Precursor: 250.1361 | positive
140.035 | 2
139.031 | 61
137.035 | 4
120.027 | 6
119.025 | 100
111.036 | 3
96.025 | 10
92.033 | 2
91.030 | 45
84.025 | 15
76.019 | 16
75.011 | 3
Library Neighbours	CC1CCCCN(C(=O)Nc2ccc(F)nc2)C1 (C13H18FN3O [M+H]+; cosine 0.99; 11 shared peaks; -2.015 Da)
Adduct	[M+H]+
Neutral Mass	249.1277
Formula	C13H16FN3O
Smiles	O=C(Nc1ccc(F)nc1)N1CCC2(CCC2)C1
Instrument	Bruker timsTOF Pro 2
Collision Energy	60 eV
